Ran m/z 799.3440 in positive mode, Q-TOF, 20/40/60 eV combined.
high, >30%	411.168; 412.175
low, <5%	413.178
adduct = [2M+Na]+
formula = C24H24N2O3
